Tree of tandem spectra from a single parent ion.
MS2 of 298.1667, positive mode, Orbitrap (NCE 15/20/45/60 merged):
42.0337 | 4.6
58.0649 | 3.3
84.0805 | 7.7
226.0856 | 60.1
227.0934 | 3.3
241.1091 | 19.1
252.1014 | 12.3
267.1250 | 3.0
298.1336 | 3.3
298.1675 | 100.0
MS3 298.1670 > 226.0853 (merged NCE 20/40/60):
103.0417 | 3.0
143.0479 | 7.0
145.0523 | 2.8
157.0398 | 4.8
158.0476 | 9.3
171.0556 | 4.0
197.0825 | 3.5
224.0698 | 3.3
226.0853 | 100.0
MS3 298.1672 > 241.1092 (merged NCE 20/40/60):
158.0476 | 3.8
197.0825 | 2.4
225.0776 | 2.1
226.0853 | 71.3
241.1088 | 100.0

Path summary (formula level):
C16H20N5O+ -(C4H10N)-> C12H10N4O+
C16H20N5O+ -(C3H7N)-> C13H13N4O+
Adduct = [M+H]+
Formula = C16H19N5O
Class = Amines
Smiles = CN1CCN(c2cc3c(nn2)Oc2ccccc2N3C)CC1
Name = Pipofezine
